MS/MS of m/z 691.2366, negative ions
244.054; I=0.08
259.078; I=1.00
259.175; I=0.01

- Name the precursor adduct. [2M-H]-
- Candidate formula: C19H19FO5
- Main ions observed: 244.054 C14H9FO3-
- SMILES: COc1cc(-c2cc3c(cc2OC(C)(C)C(=O)O)OCC3)ccc1F
- MS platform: Bruker timsTOF Pro 2
- Energy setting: 60 eV
- Collision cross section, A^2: 240.6
